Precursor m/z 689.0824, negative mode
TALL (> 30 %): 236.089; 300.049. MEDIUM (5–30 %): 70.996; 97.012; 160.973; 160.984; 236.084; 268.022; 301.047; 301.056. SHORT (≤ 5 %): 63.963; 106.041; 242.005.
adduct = [2M-H]-
neutral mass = 345.0453
formula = C12H15N3O5S2
smiles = COCCn1cc(NS(=O)(=O)c2cc(C)c(C(=O)O)s2)cn1
instrument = Bruker timsTOF Pro 2
collision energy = 60 eV
ccs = 235.7
